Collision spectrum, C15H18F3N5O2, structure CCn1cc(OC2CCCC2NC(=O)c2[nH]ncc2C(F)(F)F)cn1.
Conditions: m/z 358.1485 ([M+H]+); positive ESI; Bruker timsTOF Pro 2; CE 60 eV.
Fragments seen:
<pre>
163.0121 <100.0%>
143.0058 <40.6%>
84.0809 <28.1%>
120.0198 <24.5%>
87.0042 <16.8%>
113.0711 <9.7%>
85.0398 <5.3%>
115.9942 <4.8%>
131.0618 <3.0%>
135.0164 <2.1%>
</pre>
Collision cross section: 176.6
